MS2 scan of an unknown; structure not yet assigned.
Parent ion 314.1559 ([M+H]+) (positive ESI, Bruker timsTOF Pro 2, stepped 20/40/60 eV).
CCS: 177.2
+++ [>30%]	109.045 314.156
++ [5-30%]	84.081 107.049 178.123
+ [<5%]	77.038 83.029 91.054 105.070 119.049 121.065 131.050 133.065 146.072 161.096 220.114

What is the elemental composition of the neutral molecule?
C19H20FNO2
Putative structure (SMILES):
O=C(Cc1ccccc1F)N1CCC(c2ccc(O)cc2)CC1
